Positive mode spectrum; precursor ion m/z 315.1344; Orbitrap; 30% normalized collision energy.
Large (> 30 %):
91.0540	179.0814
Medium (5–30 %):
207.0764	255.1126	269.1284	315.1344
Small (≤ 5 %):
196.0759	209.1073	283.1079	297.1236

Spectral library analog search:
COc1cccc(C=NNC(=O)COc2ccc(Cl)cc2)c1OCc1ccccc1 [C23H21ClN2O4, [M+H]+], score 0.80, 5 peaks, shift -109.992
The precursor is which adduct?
[M+H]+
MONOISOTOPIC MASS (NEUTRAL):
314.1267
Which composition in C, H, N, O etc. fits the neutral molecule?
C17H18N2O4
Assign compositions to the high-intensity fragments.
283.1079 C16H15N2O3+; 269.1284 C16H17N2O2+; 255.1126 C15H15N2O2+; 209.1073 C14H13N2+; 207.0764 C10H11N2O3+; 179.0814 C9H11N2O2+; 91.0540 C7H7+
Which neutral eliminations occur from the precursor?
CH4O (methanol) to 283.1079, CH2O2 (formic acid (or H2O + CO)) to 269.1284, C2H4O2 (acetic acid) to 255.1126
Assigned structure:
C(=O)(O)CC(=Cc1cnc(C)n1Cc1ccccc1)C(=O)OC
